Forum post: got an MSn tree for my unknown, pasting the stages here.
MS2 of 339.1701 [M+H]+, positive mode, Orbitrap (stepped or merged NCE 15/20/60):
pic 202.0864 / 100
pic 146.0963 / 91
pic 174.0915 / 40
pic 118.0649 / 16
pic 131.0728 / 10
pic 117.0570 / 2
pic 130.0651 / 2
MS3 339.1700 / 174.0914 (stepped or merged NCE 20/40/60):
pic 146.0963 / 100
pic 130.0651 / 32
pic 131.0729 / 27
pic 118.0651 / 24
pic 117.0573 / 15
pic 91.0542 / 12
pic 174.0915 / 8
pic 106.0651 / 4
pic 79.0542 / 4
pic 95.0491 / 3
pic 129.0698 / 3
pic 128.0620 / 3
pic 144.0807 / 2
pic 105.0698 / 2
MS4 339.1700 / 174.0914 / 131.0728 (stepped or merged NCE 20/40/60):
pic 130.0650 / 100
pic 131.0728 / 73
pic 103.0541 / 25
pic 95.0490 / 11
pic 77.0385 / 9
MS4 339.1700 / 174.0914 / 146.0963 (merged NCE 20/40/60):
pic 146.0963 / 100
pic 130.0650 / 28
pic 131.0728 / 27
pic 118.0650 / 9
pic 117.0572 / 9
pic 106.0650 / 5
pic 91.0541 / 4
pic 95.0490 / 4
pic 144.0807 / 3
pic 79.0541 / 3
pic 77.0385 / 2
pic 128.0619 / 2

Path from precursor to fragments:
C20H23N2O3+, minus C9H11NO2 gives C11H12NO+, minus C2H3O gives C9H9N+
C20H23N2O3+, minus C9H11NO2 gives C11H12NO+, minus CO gives C10H12N+
- What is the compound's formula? C20H22N2O3
- SMILES: O=C(CN1C(=O)CCCc2ccccc21)NCCOc1ccccc1
